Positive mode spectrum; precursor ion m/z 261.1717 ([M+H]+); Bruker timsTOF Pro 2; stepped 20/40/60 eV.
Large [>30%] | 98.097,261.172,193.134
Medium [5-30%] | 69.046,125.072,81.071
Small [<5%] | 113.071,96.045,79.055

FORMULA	C14H20N4O
SMILES	n1ccn(C2CN(C(=O)CCCC#N)CCC2C)c1
